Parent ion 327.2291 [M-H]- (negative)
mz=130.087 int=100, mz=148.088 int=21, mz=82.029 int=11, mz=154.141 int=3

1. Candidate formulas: C17H32N2O4 (+0.5 ppm), C18H28N6 (-3.6 ppm), C15H31F3N2O2 (+8.0 ppm); 11 CHNOPSFCl formulas within 10 ppm
2. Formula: C17H32N2O4
3. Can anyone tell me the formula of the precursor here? C17H31N2O4-
4. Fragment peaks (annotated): 130.087 C6H12NO2-
5. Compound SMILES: CC(C)CC(NC(=O)C(C(C)C)N1CC(C)OC(C)C1)C(=O)O
6. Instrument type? Bruker timsTOF Pro 2
7. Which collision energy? 60 eV
8. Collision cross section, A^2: 192.7
